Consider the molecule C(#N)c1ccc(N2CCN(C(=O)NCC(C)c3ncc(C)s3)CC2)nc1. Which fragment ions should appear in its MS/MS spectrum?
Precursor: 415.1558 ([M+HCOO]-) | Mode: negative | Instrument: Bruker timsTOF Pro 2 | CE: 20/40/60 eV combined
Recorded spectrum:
118.0405/0.09 [C6H4N3-]
131.0487/0.04
187.0989/1.00 [C10H11N4-]
369.1496/0.28 [C18H21N6OS-]
CCS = 203.8
